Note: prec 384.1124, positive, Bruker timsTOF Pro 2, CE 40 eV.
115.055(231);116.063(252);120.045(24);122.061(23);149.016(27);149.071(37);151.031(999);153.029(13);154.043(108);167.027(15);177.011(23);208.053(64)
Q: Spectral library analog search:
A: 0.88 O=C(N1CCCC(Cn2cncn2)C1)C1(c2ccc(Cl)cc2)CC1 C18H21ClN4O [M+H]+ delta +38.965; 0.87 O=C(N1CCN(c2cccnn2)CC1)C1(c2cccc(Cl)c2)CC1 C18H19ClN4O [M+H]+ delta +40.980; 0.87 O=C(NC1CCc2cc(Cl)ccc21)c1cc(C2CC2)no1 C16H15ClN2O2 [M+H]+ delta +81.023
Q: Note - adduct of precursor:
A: [M+H]+
Q: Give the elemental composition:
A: C20H18ClN3O3
Q: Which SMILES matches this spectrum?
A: COc1ccccc1-c1noc(C2CC(=O)N(C)C2c2cccc(Cl)c2)n1
